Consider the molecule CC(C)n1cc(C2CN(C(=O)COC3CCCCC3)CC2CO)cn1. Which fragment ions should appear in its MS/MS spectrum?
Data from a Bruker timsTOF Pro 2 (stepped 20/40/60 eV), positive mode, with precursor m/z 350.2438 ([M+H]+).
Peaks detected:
ABUNDANT:
268.1662 [C13H22N3O3+]
LESS ABUNDANT:
81.0450 [C4H5N2+] 107.0611 [C6H7N2+] 121.0763 [C7H9N2+] 133.0764 [C8H9N2+] 139.0868 [C7H11N2O+] 150.1029 [C8H12N3+] 175.1235 [C11H15N2+] 226.1187 [C10H16N3O3+] 350.2446 [C19H32N3O3+]
LOW ABUNDANCE:
106.0653 [C7H8N+] 192.1500 [C11H18N3+]
CCS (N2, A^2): 198.2
